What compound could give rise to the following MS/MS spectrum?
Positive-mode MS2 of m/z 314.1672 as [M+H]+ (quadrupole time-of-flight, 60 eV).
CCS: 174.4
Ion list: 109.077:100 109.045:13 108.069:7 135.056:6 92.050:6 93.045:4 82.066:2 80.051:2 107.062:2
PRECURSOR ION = C18H21FN3O+
FORMULA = C18H20FN3O
RDBE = 10
GROUPS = urea, benzene ring, pyridine, aryl fluoride
SMILES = Cc1cnccc1NC(=O)NC1(c2ccc(F)cc2)CCCC1
